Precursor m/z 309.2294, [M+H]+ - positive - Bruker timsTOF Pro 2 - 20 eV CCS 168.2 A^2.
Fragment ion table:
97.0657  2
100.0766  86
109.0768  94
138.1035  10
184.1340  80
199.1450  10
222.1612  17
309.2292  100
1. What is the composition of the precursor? C16H29N4O2+
2. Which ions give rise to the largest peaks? 222.1612 C12H20N3O+, 199.1450 C10H19N2O2+, 184.1340 C10H18NO2+, 138.1035 C7H12N3+, 109.0768 C6H9N2+, 100.0766 C5H10NO+
3. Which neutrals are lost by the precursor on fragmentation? C4H9NO (morpholine) to 222.1612
4. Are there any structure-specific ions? 100.0766 = methylene-morpholinium
5. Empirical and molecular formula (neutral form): C16H28N4O2
6. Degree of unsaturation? 5
7. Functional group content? secondary amine, tertiary amine, morpholine, pyrazole
8. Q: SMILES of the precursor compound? Cc1cnn(C)c1CNCC1(N2CCOCC2)CCCOC1
